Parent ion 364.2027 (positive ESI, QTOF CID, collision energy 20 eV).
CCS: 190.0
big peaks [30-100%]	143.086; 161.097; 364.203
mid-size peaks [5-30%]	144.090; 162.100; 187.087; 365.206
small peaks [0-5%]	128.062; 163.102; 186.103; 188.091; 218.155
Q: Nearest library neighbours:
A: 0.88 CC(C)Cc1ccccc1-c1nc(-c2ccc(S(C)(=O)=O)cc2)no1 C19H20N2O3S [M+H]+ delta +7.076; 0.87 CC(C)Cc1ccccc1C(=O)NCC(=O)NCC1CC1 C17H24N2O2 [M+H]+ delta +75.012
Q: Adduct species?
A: [M+H]+
Q: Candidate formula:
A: C22H25N3O2
Q: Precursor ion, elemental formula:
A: C22H26N3O2+
Q: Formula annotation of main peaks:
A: 218.155 C14H20NO+; 187.087 C11H11N2O+; 161.097 C11H13O+; 143.086 C11H11+
Q: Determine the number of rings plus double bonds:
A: 12
Q: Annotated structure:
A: CC(C)Cc1ccccc1C(=O)NC(C)Cn1ncc2ccccc2c1=O
